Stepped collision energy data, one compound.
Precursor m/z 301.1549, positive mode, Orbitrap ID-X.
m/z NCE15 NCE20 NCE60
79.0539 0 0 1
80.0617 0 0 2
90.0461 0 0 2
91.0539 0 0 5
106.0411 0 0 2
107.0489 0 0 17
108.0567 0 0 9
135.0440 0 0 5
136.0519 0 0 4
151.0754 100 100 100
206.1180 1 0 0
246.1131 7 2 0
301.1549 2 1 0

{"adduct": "[M+H]+", "fragments": "151.0754 C9H11O2+; 107.0489 C7H7O+", "formula": "C17H20N2O3", "name": "4-({1-[(3,4-dimethoxyphenyl)methyl]azetidin-3-yl}oxy)pyridine", "smiles": "C1C(Oc2ccncc2)CN1Cc1ccc(OC)c(OC)c1"}
